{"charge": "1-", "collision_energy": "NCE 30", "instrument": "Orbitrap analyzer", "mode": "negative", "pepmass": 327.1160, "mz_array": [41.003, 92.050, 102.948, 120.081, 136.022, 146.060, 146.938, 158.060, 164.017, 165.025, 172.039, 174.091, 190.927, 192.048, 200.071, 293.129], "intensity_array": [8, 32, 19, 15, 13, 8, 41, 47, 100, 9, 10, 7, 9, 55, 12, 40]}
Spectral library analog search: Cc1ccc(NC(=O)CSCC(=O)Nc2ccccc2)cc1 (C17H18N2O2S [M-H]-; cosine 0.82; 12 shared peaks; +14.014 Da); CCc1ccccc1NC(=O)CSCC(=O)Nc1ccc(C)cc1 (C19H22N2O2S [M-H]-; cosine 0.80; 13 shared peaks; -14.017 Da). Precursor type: [M-H]-. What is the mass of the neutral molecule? 328.1245. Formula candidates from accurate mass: C20H21ClO2 (+0.8 ppm), C10H19ClF2N6O2 (+2.0 ppm), C11H25N2O5PS (+3.3 ppm), C18H20N2O2S (-3.9 ppm), C9H22FN6O2PS (-4.2 ppm); 31 CHNOPSFCl formulas within 5 ppm. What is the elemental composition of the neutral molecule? C18H20N2O2S. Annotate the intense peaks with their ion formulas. 192.048 C10H10NOS-, 164.017 C8H6NOS-, 136.022 C7H6NS-, 120.081 C8H10N-, 92.050 C6H6N-. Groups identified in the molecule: amide, thioether, benzene ring. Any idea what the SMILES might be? Cc1ccc(NC(=O)CSCC(=O)Nc2ccccc2)c(C)c1.
